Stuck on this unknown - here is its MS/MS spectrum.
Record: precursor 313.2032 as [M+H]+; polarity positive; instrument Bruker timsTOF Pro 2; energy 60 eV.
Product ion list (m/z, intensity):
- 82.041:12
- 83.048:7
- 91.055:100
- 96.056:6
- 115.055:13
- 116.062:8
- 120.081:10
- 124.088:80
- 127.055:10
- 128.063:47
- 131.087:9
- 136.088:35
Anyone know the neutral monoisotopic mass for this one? 312.1950
The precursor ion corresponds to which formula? C18H25N4O+
List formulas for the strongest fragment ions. 136.088 C7H10N3+; 128.063 C10H8+; 124.088 C6H10N3+; 115.055 C9H7+; 91.055 C7H7+
Any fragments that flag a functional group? 91.055 = benzyl/tropylium
Predicted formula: C18H24N4O
What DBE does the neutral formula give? 9
Q: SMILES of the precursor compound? c1ccc(C(NCc2nnc3n2CCCC3)C2CCOC2)cc1
